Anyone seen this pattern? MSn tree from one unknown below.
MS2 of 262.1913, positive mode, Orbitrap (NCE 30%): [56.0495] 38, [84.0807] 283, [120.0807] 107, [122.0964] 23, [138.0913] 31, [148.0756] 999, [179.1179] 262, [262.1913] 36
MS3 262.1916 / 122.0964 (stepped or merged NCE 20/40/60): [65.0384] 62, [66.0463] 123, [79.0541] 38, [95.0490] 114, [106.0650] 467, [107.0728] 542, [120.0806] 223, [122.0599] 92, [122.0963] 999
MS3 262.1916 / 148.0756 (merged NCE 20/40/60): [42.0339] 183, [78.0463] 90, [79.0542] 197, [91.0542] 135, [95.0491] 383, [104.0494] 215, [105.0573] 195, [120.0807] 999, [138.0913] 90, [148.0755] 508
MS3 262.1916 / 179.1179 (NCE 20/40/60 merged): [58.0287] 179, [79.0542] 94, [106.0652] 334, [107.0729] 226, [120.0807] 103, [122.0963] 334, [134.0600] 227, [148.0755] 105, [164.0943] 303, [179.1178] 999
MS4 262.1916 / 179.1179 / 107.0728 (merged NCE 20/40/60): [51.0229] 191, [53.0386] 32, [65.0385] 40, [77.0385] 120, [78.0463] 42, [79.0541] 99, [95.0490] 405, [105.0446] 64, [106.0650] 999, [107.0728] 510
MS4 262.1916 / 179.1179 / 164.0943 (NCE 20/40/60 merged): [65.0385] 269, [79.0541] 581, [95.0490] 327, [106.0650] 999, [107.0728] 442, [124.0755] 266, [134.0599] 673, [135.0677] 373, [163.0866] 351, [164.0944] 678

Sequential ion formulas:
C15H24N3O+, minus C7H12N2O gives C8H12N+
C15H24N3O+, minus C6H14N2 gives C9H10NO+
C15H24N3O+, minus C5H9N gives C10H15N2O+, minus C3H6NO gives C7H9N+
C15H24N3O+, minus C5H9N gives C10H15N2O+, minus CH3 gives C9H12N2O+
- The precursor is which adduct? [M+H]+
- What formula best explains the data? C15H23N3O
- What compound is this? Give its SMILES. CN(C)c1cccc(C(=O)N(C)C2CCNCC2)c1
